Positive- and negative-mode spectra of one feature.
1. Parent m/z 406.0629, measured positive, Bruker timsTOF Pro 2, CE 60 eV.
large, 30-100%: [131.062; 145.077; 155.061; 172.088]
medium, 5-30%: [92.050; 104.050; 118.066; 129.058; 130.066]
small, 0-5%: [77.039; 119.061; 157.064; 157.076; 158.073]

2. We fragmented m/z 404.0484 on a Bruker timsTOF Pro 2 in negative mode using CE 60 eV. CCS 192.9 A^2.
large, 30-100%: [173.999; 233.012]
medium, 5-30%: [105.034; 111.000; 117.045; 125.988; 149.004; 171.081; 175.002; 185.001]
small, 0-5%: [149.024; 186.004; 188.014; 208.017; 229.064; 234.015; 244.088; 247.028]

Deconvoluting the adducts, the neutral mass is 405.0556 from 406.0629 as [M+H]+, 405.0557 from 404.0484 as [M-H]-.
Which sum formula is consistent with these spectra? C18H16ClN3O4S
Major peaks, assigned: from the [M-H]- precursor, 111.000 C6H4Cl-; 105.034 C7H5O-
What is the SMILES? COC(=O)c1ccc(S(=O)(=O)Nc2cc(C)nn2-c2ccccc2)cc1Cl
